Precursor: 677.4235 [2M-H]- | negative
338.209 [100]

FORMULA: C17H29N3O4
FRAGMENTS: 338.209 C17H28N3O4-
INSTRUMENT: Bruker timsTOF Pro 2
COLLISION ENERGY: 20 eV
CCS: 256.7
